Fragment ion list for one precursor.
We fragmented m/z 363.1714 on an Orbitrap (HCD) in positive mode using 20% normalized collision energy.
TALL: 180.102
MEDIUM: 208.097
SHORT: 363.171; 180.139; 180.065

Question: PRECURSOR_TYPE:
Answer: [M+H]+
Question: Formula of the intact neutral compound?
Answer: C19H23FN2O4
Question: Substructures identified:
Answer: amide, imide, benzene ring, aryl fluoride
Question: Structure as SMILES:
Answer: CCOc1cc(F)ccc1NC(=O)C(C)N1C(=O)C2CCCCC2C1=O
